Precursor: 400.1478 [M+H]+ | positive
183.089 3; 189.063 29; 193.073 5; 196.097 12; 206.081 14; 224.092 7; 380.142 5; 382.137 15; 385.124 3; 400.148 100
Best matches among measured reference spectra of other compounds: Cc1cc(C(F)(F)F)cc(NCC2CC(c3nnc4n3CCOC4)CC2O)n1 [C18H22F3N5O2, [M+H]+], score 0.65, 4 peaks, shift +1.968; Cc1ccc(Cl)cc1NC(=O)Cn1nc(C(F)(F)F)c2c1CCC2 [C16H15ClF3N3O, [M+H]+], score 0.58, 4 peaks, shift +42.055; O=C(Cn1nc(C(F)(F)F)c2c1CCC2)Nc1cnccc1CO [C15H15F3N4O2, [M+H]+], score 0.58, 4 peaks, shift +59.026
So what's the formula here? C18H20F3N3O4
Rings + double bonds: 9
Annotated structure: COc1cc(NC(=O)Cn2nc(C(F)(F)F)c3c2CCC3)cc(OC)c1OC
Proper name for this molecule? 2-[3-(trifluoromethyl)-5,6-dihydrocyclopenta[c]pyrazol-1(4H)-yl]-N-(3,4,5-trimethoxyphenyl)acetamide
Instrument: Orbitrap ID-X
Energy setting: NCE 20%
